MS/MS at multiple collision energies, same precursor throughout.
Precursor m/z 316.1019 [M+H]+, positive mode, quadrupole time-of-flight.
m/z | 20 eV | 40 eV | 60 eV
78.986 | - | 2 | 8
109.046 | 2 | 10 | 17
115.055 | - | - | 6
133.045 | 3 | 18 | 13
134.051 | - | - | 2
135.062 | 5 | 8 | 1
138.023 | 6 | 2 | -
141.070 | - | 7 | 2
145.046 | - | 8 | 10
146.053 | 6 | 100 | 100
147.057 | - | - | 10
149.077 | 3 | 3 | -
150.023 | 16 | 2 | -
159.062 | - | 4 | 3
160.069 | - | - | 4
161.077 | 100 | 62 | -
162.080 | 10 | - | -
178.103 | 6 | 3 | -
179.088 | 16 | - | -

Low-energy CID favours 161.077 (C11H10F+), whereas high-energy CID favours 146.053 (C10H7F+).
Q: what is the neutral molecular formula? C14H18FNO4S. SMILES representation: CS(=O)(=O)CC(=O)NCC1CCOC1c1ccc(F)cc1.
